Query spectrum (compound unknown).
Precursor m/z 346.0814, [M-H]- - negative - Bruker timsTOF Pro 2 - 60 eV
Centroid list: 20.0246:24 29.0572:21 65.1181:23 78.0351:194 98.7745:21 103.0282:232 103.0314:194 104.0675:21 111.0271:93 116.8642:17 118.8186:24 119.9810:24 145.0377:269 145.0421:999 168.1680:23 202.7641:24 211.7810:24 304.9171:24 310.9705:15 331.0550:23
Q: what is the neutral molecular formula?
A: C17H12F3N3O2
Q: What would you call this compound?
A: N-[3-methyl-5-(trifluoromethyl)phenyl]-5-(pyridin-3-yl)-1,2-oxazole-3-carboxamide
Q: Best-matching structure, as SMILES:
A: Cc1cc(NC(=O)c2cc(-c3cccnc3)on2)cc(C(F)(F)F)c1
